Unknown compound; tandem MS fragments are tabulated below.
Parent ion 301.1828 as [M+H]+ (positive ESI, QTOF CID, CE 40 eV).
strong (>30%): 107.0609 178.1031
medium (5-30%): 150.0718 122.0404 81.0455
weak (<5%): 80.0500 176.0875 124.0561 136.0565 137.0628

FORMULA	C17H21FN4
NAME	N-[(1-ethenyl-1H-pyrazol-4-yl)methyl]-1-(2-fluorophenyl)piperidin-3-amine
SMILES	C=Cn1cc(CNC2CCCN(c3ccccc3F)C2)cn1
